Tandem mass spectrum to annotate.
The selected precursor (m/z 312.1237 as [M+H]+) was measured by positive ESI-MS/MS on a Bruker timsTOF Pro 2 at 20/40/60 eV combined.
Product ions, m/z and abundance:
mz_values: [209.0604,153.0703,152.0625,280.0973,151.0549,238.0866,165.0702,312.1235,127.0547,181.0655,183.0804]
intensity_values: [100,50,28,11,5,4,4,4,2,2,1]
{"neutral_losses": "CH4O (methanol) to 280.0973", "formula": "C18H17NO4", "groups": "ester, amide, methoxy, benzene ring, furan", "smiles": "C(=O)(NCCC(=O)OC)c1oc2c(ccc3ccccc32)c1C"}
